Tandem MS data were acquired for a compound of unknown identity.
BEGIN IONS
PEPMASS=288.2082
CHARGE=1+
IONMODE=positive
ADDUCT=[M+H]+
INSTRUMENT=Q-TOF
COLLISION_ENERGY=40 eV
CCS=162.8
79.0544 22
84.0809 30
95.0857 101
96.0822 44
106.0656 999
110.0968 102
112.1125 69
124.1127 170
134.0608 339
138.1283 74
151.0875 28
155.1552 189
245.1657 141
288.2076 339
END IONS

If [M+H]+ is correct, the neutral compound is 288.2082 - 1.0073 = 287.2009 Da.
Searched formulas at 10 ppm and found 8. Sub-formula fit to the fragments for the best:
C14H26FN3O2 +0.1 ppm, 33%
C17H25N3O +4.0 ppm, 98%
C10H22FN9 +9.4 ppm, 82%
m/z 134.0608 cannot arise from C10H22FN9, but from C17H25N3O it is readily C8H8NO+.
Consensus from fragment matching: C17H25N3O (+4.0 ppm error, RDBE 7).
Assign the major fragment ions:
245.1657 C15H21N2O+, loss of C2H5N
155.1552 C9H19N2+, loss of C8H7NO
134.0608 C8H8NO+, loss of C9H18N2
124.1127 C8H14N+, loss of C9H12N2O
110.0968 C7H12N+, loss of C10H14N2O
106.0656 C7H8N+, loss of C10H18N2O
95.0857 C7H11+, loss of C10H15N3O
Fragment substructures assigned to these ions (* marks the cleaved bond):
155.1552 *N1CCCC2CN(C)CCC21
134.0608 *C(=O)CCc1ccncc1
124.1127 *CCC1CN(C)CCC1*
110.0968 *CC1CN(C)CCC1*
Formula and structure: C17H25N3O; N1(C)CCC2C(CCCN2C(=O)CCc2ccncc2)C1
